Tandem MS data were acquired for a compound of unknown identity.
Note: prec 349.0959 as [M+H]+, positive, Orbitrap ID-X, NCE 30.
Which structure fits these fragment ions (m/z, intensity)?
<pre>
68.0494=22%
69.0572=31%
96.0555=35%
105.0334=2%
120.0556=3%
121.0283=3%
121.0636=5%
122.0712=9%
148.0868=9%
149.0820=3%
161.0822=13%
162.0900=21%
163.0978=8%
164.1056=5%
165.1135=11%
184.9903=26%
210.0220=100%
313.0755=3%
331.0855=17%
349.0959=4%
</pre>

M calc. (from [M+H]+): 349.0959 - 1.0073 = 348.0886 Da
50 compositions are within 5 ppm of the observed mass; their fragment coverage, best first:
C15H16N4O4S -1.7 ppm, 100%
C14H14FN6O2P -3.9 ppm, 100%
C13H18F2N4OS2 -1.1 ppm, 98%
Equal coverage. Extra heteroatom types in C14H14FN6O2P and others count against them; C15H16N4O4S stands (-1.7 ppm, RDBE 10).
What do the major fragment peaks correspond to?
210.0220 C9H8NO3S+, loss of C6H9N3O
184.9903 C7H5O4S+, loss of C8H12N4
96.0555 C4H6N3+, loss of C11H11NO4S
69.0572 C4H7N+, loss of C11H10N3O4S
68.0494 C4H6N+, loss of C11H11N3O4S
This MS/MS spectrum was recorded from c1cncc(N2CCN(S(=O)(=O)c3ccccc3C(=O)O)CC2)n1, which has the formula C15H16N4O4S.
